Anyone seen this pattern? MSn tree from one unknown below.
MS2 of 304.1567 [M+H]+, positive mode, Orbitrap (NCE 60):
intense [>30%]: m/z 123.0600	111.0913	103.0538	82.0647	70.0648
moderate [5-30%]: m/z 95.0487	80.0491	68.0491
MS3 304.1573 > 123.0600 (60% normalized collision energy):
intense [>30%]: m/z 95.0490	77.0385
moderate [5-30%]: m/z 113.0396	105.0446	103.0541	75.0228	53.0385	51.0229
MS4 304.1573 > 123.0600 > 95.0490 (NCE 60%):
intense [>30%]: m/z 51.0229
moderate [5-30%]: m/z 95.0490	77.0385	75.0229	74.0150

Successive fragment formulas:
C15H19FN5O+ -(C7H11N5O)-> C8H8F+
{"formula": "C15H18FN5O", "smiles": "CC(NC(=O)C1CCNc2c1nnn2C)c1ccc(F)cc1"}
